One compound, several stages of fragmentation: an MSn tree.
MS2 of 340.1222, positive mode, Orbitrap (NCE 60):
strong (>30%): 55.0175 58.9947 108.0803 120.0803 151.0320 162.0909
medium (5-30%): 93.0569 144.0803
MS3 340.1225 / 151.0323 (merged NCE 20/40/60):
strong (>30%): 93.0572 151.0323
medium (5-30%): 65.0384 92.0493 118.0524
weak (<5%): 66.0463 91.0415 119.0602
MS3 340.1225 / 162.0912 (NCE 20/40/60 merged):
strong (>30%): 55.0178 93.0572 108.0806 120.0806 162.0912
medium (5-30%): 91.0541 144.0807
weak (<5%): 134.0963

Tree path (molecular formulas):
C17H18N5OS+, minus C7H6N4S gives C10H12NO+
adduct	[M+H]+
formula	C17H17N5OS
smiles	Cc1cccc(NC(=O)CCSc2nnnn2-c2ccccc2)c1
name	N-(3-methylphenyl)-3-[(1-phenyl-1H-tetraazol-5-yl)sulfanyl]propanamide
